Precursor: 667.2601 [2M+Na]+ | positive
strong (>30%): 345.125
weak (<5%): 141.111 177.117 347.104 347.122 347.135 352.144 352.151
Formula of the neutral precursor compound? C16H22N2O3S. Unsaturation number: 7. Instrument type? Bruker timsTOF Pro 2. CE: 40 eV. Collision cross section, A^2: 246.1.
